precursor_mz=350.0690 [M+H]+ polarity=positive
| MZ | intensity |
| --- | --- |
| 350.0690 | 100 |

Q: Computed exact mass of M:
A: 349.0618
Q: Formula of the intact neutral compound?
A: C19H12ClN3O2
Q: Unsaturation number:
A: 15
Q: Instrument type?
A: Orbitrap ID-X
Q: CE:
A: NCE 20%
